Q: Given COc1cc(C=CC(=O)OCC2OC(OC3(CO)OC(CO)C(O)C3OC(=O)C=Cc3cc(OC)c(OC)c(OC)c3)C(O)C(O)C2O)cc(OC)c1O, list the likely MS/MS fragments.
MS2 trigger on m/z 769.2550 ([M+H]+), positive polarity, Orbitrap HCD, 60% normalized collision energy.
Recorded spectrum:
# mass	abundance	ion
65.0381	0.07
79.0538	0.05	C6H7+
89.0382	0.06	C7H5+
91.0538	0.40	C7H7+
102.0460	0.07	C8H6+
107.0485	0.06	C7H7O+
119.0487	0.55	C8H7O+
135.0437	0.06	C8H7O2+
147.0436	0.61	C9H7O2+
162.0671	0.12	C10H10O2+
163.0385	0.12	C9H7O3+
175.0387	0.80	C10H7O3+
178.0622	0.11	C10H10O3+
190.0620	0.45	C11H10O3+
191.0334	0.09	C10H7O4+
193.0856	0.33	C11H13O3+
206.0571	0.18	C11H10O4+
207.0649	0.30	C11H11O4+
221.0808	1.00	C12H13O4+
